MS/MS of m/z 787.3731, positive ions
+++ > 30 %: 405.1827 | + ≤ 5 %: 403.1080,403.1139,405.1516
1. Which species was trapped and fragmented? [2M+Na]+
2. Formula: C17H24F2N6O2
3. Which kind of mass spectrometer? Bruker timsTOF Pro 2
4. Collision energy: 20 eV
5. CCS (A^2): 267.1
